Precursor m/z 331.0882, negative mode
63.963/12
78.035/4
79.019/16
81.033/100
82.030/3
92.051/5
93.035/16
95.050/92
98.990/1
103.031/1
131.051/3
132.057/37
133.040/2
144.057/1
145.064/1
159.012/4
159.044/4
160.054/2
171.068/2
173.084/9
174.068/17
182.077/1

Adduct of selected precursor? [M-H]-. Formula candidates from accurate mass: C11H19ClF2N2O5 (+1.3 ppm), C15H16N4O3S (+3.5 ppm), C12H20ClF3N2OS (+5.4 ppm), C11H22ClFN2O4S (-5.4 ppm); 77 CHNOPSFCl formulas within 10 ppm. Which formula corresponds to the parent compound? C15H16N4O3S. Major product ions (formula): 173.084 C9H9N4-, 159.012 C6H7O3S-, 95.050 C6H7O-, 93.035 C6H5O-, 92.051 C6H6N-, 81.033 C5H5O-, 79.019 C5H3O-, 63.963 O2S-. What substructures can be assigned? sulfonamide; pyridine; furan; pyrazole. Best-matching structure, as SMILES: O=S(=O)(Nc1ccnn1Cc1cccnc1)c1cc(C)oc1C. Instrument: Bruker timsTOF Pro 2. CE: 60 eV. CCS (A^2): 173.7.
